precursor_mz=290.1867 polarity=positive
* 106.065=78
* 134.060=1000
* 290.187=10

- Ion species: [M+H]+
- What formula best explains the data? C16H23N3O2
- MS2 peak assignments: 134.060 C8H8NO+, 106.065 C7H8N+
- Lost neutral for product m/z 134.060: C8H16N2O
- Rings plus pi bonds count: 7
- Putative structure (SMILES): CC(=O)N1CCC(CNC(=O)c2cc[nH]c2C2CC2)CC1
- Instrument: Orbitrap ID-X
- Energy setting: 20% (normalized)
